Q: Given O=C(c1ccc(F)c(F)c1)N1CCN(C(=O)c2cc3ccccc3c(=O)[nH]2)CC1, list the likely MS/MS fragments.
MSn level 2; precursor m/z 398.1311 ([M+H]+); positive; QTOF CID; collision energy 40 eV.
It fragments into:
89.039|48
113.020|27 <C6H3F2+>
141.016|194 <C7H3F2O+>
144.045|999 <C9H6NO+>
162.055|39
172.040|278
